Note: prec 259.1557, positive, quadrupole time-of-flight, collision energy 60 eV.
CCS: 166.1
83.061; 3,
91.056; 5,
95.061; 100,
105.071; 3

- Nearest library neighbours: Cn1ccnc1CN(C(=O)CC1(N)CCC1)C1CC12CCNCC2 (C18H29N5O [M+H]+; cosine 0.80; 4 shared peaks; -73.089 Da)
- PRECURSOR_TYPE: [M+H]+
- Candidate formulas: C14H18N4O (+1.4 ppm), C11H19FN4O2 (-3.0 ppm), C12H23N2O2P (-5.0 ppm); 10 CHNOPSFCl formulas within 10 ppm
- Formula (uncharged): C14H18N4O
- Substructure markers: 91.056 = benzyl/tropylium
- Unsaturation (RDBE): 8
- Structure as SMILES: Cn1cc(CNC(=O)C(CN)c2ccccc2)cn1
